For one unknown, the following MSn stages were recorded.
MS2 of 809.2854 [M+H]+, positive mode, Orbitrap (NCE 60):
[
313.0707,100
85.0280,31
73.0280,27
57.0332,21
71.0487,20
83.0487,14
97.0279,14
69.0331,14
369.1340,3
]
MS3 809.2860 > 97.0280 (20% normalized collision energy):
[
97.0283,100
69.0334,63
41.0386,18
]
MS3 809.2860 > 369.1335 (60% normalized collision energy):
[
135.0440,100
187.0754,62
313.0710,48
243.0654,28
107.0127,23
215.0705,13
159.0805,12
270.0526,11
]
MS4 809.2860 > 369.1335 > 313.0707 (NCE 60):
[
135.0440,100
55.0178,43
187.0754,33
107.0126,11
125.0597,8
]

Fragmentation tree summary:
C38H49O19+ -(C33H44O17)-> C5H5O2+
C38H49O19+ -(C17H28O13)-> C21H21O6+ -(C4H8)-> C17H13O6+
What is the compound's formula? C38H48O19. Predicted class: Phenylpropanoids and polyketides > Flavonoids > Flavonoid glycosides. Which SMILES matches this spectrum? COc1ccc(-c2oc3c(CC=C(C)C)c(OC4OC(CO)C(O)C(O)C4O)cc(O)c3c(=O)c2OC2OC(C)C(O)C(O)C2OC2OCC(O)C(O)C2O)cc1. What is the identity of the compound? Epimedin B. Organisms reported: Epimedium sagittatum, Epimedium diphyllum, Vancouveria hexandra, Epimedium brevicornu and 8 more.
